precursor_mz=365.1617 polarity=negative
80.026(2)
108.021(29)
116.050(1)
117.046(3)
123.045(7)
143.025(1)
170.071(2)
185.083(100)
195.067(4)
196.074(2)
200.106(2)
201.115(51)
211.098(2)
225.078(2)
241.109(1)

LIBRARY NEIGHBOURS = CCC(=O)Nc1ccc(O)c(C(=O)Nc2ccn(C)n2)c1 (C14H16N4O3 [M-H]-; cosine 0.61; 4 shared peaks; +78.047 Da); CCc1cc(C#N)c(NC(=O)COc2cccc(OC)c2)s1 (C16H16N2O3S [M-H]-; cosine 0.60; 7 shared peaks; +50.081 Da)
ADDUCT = [M-H]-
FORMULA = C20H22N4O3
SMILES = COc1cccc(OCC(=O)Nc2ccccc2-c2nc(C(C)C)n[nH]2)c1
INSTRUMENT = Bruker timsTOF Pro 2
COLLISION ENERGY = 60 eV
CCS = 187.9
